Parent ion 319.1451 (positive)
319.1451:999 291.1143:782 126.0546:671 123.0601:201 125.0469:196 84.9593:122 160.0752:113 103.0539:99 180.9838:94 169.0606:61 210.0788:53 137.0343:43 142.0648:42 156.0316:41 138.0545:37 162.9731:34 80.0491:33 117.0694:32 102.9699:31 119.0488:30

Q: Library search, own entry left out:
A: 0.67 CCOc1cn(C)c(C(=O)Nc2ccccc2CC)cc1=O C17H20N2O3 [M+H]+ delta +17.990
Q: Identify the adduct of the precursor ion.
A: [M+H]+
Q: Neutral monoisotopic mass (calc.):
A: 318.1380
Q: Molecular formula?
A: C17H19FN2O3
Q: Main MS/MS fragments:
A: 291.1143 C15H16FN2O3+; 169.0606 C7H9N2O3+; 138.0545 C7H8NO2+; 137.0343 C6H5N2O2+; 126.0546 C6H8NO2+; 125.0469 C6H7NO2+; 123.0601 C8H8F+; 103.0539 C8H7+
Q: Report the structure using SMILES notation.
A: CCOc1cn(C)c(C(=O)NCCc2ccc(F)cc2)cc1=O
Q: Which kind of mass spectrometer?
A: Orbitrap ID-X
Q: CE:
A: NCE 20/45/60 merged
